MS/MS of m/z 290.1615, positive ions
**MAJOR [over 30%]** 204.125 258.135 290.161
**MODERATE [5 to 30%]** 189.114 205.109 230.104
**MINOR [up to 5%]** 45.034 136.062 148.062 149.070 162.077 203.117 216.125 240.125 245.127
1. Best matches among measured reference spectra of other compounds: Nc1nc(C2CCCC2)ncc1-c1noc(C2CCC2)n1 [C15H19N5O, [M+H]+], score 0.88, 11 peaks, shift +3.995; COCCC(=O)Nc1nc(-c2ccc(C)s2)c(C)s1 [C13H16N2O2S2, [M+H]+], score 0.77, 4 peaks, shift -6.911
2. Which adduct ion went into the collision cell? [M+H]+
3. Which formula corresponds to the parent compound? C14H19N5O2
4. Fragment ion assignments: 258.135 C13H16N5O+; 230.104 C11H12N5O+; 205.109 C10H13N4O+; 204.125 C10H14N5+; 189.114 C10H13N4+
5. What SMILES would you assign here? COCCc1nc(-c2cnc(C3CCCC3)nc2N)no1
6. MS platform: Orbitrap ID-X
7. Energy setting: NCE 45
